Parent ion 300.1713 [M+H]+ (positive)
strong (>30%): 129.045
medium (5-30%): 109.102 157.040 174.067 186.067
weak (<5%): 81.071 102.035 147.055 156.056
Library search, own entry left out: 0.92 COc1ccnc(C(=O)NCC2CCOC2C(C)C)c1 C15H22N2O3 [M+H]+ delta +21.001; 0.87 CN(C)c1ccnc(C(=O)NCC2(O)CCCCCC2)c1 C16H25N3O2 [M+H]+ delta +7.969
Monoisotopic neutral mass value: 299.1634
Proposed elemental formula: C17H21N3O2
Ion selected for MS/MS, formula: C17H22N3O2+
Identify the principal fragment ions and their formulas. 186.067 C10H8N3O+, 174.067 C9H8N3O+, 129.045 C8H5N2+
Structural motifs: amide, pyridine
Molecular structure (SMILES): CC1(C)CC(CNC(=O)c2ccc3cccnc3n2)CCO1
Instrument: Bruker timsTOF Pro 2
Energy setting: 40 eV
Collision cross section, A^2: 174.4
